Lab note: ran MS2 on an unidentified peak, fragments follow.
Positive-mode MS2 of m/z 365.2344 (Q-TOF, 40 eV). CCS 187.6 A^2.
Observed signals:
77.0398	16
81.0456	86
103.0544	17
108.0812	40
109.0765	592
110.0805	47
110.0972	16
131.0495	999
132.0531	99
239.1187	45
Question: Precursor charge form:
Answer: [M+H]+
Question: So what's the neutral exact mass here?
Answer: 364.2263
Question: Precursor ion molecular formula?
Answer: C22H29N4O+
Question: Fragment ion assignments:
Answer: 239.1187 C15H15N2O+, 131.0495 C9H7O+, 109.0765 C6H9N2+, 108.0812 C7H10N+, 81.0456 C4H5N2+
Question: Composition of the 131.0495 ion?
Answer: C9H7O+
Question: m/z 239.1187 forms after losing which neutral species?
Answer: C7H14N2
Question: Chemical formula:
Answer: C22H28N4O
Question: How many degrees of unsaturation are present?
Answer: 11
Question: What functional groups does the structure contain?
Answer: secondary amine, tertiary amine, benzene ring, piperidine, furan, imidazole
Question: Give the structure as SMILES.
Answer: CCn1ccnc1CN(Cc1cc2ccccc2o1)C1CC12CCNCC2
